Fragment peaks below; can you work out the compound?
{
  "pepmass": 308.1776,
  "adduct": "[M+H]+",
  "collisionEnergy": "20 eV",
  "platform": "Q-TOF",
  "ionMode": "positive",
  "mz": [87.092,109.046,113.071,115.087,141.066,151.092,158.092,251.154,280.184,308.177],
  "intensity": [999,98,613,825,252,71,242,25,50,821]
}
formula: C16H22FN3O2
groups: lactam; urea; benzene ring; piperazine; aryl fluoride
smiles: CC1CN(C(=O)NCC(C)(C)c2cccc(F)c2)CC(=O)N1
